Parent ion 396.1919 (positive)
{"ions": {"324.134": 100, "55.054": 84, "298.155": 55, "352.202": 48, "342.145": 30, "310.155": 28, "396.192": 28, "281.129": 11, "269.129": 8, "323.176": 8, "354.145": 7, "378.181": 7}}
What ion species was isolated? [M+H]+. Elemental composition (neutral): C22H25N3O4. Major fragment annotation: 352.202 C21H26N3O2+, 342.145 C18H20N3O4+, 324.134 C18H18N3O3+, 298.155 C17H20N3O2+, 55.054 C4H7+. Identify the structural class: Organoheterocyclic compounds > Pyridines and derivatives > Phenylpyridines. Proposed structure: O=C1Nc2nc(-c3c(O)cccc3OCC3CC3)cc(C3CCCNC3)c2CO1. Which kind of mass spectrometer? Orbitrap ID-X. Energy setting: NCE 30%.
